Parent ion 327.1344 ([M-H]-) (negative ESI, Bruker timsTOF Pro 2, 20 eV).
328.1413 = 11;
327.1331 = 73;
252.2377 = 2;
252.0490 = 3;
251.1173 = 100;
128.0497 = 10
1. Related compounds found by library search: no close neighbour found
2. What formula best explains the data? C18H20N2O4
3. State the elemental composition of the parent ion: C18H19N2O4-
4. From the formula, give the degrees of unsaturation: 10
5. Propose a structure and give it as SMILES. COCC1(C(=O)O)CCCN(C(=O)c2cccc3cccnc23)C1
6. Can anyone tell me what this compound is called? 3-(methoxymethyl)-1-(quinoline-8-carbonyl)piperidine-3-carboxylic acid
